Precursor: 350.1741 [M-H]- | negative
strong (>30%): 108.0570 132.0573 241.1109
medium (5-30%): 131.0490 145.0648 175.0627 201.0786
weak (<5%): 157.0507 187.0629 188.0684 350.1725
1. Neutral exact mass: 351.1808
2. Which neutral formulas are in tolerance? C18H21N7O (+1.8 ppm), C20H30ClNS (+7.5 ppm), C15H31ClN3O2P (-8.2 ppm); 41 CHNOPSFCl formulas within 10 ppm
3. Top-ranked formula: C18H21N7O
4. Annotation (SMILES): Cc1nc2c(C(=O)N3CCCC3Cn3cc(C4CC4)nn3)ccnc2[nH]1
5. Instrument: Bruker timsTOF Pro 2
6. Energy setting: 40 eV
7. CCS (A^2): 183.0
